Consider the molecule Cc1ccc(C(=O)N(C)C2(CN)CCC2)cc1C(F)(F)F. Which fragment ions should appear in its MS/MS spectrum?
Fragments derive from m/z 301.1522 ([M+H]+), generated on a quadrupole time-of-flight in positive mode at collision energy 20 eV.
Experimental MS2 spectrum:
Major: 187.0374 [C9H6F3O+]	270.1110 [C14H15F3NO+]	301.1532 [C15H20F3N2O+]
Moderate: 204.0638 [C9H9F3NO+]	284.1264 [C15H17F3NO+]
Minor: 98.0970 [C6H12N+]
CCS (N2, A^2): 171.9
